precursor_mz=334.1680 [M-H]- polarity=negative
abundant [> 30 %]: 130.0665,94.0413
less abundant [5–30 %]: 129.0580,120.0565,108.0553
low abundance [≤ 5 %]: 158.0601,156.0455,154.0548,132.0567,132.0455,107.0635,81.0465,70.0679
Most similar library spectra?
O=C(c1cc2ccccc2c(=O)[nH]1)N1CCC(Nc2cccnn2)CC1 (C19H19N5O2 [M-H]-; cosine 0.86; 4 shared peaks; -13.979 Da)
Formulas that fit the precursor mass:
C11H23ClFN9 (+1.1 ppm), C19H21N5O (+2.0 ppm), C17H26N3O2P (-2.9 ppm), C11H25F4N5S (-4.2 ppm); 27 CHNOPSFCl formulas within 10 ppm
State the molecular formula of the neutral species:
C19H21N5O
Major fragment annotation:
130.0665 C9H8N-; 129.0580 C9H7N-; 120.0565 C6H6N3-; 94.0413 C4H4N3-; 81.0465 C4H5N2-
What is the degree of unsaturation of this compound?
12
Record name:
2-methyl-3-[4-(pyridazin-3-yl)-1,4-diazepane-1-carbonyl]-1H-indole
Molecular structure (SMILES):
Cc1[nH]c2ccccc2c1C(=O)N1CCCN(c2cccnn2)CC1
Which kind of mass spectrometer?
Bruker timsTOF Pro 2
Collision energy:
60 eV
CCS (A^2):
181.9
